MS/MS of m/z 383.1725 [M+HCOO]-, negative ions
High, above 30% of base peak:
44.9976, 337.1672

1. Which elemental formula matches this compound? C19H22N4O2
2. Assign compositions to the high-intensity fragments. 337.1672 C19H21N4O2-
3. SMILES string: Cn1c(=O)c2ccnn2c2ccc(C(=O)NC3CCCCCC3)cc21
4. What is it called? N-CYCLOHEPTYL-5-METHYL-4-OXO-4H,5H-PYRAZOLO[1,5-A]QUINOXALINE-7-CARBOXAMIDE
5. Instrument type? Orbitrap ID-X
6. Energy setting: NCE 20%
